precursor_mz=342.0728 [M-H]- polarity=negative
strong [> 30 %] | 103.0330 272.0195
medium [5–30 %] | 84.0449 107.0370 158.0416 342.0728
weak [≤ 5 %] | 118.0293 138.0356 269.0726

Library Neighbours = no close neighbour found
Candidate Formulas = C14H15F2N3O3S (-0.4 ppm), C9H18F4NO6P (-2.1 ppm), C9H19ClN5O5P (-3.4 ppm); 46 CHNOPSFCl formulas within 5 ppm
Formula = C14H15F2N3O3S
Fragments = 272.0195 C11H8F2NO3S-; 107.0370 C6H5NO-; 103.0330 C3H7N2S-; 84.0449 C4H6NO-
Groups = amide, lactam, thioether, benzene ring
Smiles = CN=C1SC(CC(=O)Nc2ccc(OC(F)F)cc2)C(=O)N1C
Instrument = Orbitrap ID-X
Collision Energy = merged NCE 15/20/60
